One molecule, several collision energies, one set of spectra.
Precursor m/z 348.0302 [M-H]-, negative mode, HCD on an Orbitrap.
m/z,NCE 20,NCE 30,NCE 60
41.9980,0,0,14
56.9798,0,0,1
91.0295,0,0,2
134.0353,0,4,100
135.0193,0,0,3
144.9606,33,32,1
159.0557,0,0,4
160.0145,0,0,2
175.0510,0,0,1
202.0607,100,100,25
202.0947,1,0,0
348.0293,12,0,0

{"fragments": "202.0607 C10H8N3O2-, 144.9606 C6H3Cl2-, 41.9980 CNO-", "formula": "C16H13Cl2N3O2", "class": "Benzenoids > Benzene and substituted derivatives > Benzoic acids and derivatives", "smiles": "O=C(Nc1ccnc(NC(=O)C2CC2)c1)c1c(Cl)cccc1Cl"}
